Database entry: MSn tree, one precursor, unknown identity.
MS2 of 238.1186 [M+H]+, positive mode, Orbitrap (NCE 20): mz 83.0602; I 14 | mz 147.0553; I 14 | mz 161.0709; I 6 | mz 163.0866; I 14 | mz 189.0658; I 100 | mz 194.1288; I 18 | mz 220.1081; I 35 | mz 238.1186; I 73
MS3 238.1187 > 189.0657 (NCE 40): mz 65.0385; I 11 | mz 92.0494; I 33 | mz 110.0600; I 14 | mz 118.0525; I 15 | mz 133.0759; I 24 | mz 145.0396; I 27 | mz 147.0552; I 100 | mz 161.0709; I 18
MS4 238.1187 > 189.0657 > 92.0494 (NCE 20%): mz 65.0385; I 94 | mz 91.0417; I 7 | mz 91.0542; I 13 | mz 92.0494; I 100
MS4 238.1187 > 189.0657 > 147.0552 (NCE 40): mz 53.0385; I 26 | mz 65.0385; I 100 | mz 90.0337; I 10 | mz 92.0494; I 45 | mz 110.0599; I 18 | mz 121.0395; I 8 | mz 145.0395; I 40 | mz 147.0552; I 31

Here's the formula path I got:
C11H16N3O3+ -(CH7NO)-> C10H9N2O2+ -(C4H3NO2)-> C6H6N+
C11H16N3O3+ -(CH7NO)-> C10H9N2O2+ -(C2H2O)-> C8H7N2O+
- Which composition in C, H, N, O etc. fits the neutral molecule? C11H15N3O3
- Suggested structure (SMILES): CN1C(=O)CCC(C(=O)O)C1c1ccnn1C
